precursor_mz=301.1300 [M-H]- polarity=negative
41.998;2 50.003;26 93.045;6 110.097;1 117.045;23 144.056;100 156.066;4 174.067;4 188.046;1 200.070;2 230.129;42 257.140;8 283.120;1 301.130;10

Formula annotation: C15H18N4O3
Structural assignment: c1ccc(-n2cc(C(=O)NC(C(=O)O)C(C)CC)cn2)cn1
MS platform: Orbitrap ID-X
CE: NCE 30
